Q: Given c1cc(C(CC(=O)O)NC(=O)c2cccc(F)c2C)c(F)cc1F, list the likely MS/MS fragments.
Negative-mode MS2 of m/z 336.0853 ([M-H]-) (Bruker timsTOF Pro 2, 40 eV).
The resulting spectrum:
S (over 30%)	137.0408 [C8H6FO-]	152.0520 [C8H7FNO-]
M (5 to 30%)	109.0454 [C7H6F-]	150.0348
W (up to 5%)	89.0392 [C7H5-]	135.0246	138.0355 [C7H5FNO-]	274.0684 [C15H10F2NO2-]
